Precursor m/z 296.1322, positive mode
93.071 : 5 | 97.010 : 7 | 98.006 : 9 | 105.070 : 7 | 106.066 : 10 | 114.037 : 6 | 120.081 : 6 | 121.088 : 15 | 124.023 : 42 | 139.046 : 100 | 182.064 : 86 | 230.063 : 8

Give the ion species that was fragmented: [M+H]+
Which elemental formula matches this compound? C15H21NO3S
Key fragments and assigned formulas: 230.063 C13H12NOS+, 182.064 C9H12NOS+, 114.037 C5H8NS+, 97.010 C5H5S+
Substructure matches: ester; amide; methoxy; thiophene
2D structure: COC(=O)c1cc(C(C)(C)C)sc1NC(=O)C1CCC1
What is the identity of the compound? methyl 5-tert-butyl-2-cyclobutaneamidothiophene-3-carboxylate
Which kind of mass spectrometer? Bruker timsTOF Pro 2
Which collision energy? 60 eV
CCS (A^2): 266.4
